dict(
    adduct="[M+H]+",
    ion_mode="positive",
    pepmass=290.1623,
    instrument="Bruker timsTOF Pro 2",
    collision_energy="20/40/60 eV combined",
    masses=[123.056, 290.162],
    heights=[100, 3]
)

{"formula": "C14H19N5O2", "smiles": "Cc1c(C(=O)NC2CCCC2Oc2cn[nH]c2)cnn1C"}
